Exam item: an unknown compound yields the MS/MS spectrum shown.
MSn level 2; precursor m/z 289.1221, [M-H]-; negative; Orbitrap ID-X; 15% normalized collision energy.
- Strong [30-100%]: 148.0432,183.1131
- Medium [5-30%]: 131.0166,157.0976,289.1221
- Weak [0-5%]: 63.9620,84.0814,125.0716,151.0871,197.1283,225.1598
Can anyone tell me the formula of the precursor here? C12H21N2O4S-
Note: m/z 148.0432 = C5H10NO2S-
Identify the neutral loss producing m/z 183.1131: C3H6O2S
Neutral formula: C12H22N2O4S
Groups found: sulfone, methoxy, urea
Structural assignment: COC1(CNC(=O)N2CCS(=O)(=O)CC2C)CCC1
